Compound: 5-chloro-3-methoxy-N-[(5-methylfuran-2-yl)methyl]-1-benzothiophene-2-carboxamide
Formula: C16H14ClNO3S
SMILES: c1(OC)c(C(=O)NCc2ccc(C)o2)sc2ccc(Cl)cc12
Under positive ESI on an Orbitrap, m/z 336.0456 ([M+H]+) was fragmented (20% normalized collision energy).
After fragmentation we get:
Abundant, > 30 %	95.049 [C6H7O+], 224.977 [C10H6ClO2S+]
Less abundant, 5–30 %	242.004 [C10H9ClNO2S+]
